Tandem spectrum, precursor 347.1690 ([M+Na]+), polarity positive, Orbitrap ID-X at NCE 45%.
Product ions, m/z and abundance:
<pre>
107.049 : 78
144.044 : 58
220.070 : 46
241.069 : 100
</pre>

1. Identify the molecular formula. C15H24N4O4
2. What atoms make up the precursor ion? C15H24N4NaO4+
3. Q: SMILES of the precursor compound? COC(=O)c1c(NC(=O)NCCCC(C)C)nc2n1CCOC2
